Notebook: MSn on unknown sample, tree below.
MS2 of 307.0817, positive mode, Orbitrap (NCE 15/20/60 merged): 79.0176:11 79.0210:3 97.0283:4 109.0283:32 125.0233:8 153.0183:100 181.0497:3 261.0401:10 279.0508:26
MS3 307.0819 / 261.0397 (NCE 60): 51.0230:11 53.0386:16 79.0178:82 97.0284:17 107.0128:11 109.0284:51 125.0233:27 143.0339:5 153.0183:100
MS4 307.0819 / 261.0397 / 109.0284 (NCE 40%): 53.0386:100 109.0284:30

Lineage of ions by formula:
C15H15O7+, minus C2H6O gives C13H9O6+, minus C7H4O4 gives C6H5O2+
ADDUCT	[M+H]+
FORMULA	C15H14O7
SMILES	CCOC(=O)c1ccc(CC(=O)c2ccc(O)c(O)c2O)o1
